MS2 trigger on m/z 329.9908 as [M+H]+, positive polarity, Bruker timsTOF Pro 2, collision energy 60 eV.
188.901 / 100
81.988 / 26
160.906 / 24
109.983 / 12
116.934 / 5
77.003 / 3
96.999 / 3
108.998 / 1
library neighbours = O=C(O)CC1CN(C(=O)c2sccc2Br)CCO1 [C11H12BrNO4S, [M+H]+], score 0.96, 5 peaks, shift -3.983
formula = C11H12BrN3O2S
fragments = 160.906 C4H2BrS+; 81.988 C4H2S+
groups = amide; thiophene; aryl bromide
smiles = c1(-c2nc(C(C)(C)NC(C)=O)no2)sccc1Br
